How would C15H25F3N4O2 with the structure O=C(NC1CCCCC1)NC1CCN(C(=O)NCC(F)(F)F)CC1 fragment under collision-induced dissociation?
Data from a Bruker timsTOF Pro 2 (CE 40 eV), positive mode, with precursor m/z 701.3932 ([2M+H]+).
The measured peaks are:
226.1167;1.000  127.0871;0.271  100.1120;0.053
